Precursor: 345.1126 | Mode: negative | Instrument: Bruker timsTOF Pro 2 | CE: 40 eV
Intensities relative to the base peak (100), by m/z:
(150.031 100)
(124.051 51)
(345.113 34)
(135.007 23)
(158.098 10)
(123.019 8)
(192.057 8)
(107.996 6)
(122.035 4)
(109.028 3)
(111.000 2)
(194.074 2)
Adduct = [M-H]-
Candidate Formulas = C17H19ClN4O2 (+0.6 ppm), C12H24F2N2O3S2 (+0.7 ppm), C17H21F3O2S (-4.5 ppm), C10H16ClFN10O (+5.1 ppm), C14H23ClN4O2S (-9.1 ppm); 88 CHNOPSFCl formulas within 10 ppm
Formula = C17H19ClN4O2
Fragments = 158.098 C11H12N-; 150.031 C6H4N3O2-; 124.051 C5H6N3O-
Rdbe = 10
Smiles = COc1nccc(NC(=O)N2CCC(c3ccc(Cl)cc3)CC2)n1
